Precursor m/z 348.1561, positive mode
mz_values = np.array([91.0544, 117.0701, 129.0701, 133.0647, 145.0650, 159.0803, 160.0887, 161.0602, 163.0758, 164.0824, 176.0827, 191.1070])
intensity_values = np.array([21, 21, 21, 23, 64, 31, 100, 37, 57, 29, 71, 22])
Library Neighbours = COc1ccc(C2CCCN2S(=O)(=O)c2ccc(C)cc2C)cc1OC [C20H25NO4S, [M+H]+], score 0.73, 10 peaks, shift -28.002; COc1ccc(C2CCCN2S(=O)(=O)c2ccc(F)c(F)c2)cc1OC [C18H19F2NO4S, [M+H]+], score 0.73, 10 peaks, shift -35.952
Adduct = [M+H]+
Formula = C17H21N3O5
Precursor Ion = C17H22N3O5+
Diagnostic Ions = 91.0544 = benzyl/tropylium
Smiles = COc1cc2c(cc1OC)CCN(C(=O)CC1NC(=O)NC1=O)CC2
Name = 5-[2-(7,8-dimethoxy-2,3,4,5-tetrahydro-1H-3-benzazepin-3-yl)-2-oxoethyl]imidazolidine-2,4-dione
Instrument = Bruker timsTOF Pro 2
Collision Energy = 60 eV
Ccs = 173.2
